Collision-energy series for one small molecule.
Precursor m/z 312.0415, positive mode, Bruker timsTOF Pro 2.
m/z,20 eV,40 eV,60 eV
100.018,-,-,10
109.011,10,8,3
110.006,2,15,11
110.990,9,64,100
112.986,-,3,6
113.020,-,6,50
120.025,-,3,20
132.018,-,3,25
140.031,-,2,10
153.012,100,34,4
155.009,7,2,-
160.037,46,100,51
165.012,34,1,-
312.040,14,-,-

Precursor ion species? [M+H]+
Which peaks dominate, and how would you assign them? 165.012 C7H5N2OS+, 160.037 C7H5F3N+, 153.012 C6H5N2OS+, 120.025 C7H3FN+, 113.020 C6H3F2+
Which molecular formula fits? C13H8F3N3OS
Structural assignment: Fc1cc(F)c(NCc2nnc(-c3cccs3)o2)cc1F
